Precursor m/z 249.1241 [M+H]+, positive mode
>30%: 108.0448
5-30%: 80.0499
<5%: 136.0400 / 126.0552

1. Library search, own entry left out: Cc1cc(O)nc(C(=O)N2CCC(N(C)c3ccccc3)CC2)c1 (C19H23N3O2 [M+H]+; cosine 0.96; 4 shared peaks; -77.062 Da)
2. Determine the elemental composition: C13H16N2O3
3. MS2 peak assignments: 136.0400 C7H6NO2+; 108.0448 C6H6NO+; 80.0499 C5H6N+
4. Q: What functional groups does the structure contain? amide; alcohol; pyridine
5. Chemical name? 6-(3-cyclopropyl-3-hydroxyazetidine-1-carbonyl)-4-methylpyridin-2-ol
6. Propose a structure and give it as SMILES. Cc1cc(O)nc(C(=O)N2CC(O)(C3CC3)C2)c1
7. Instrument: Bruker timsTOF Pro 2
8. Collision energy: 40 eV
9. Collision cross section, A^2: 158.1
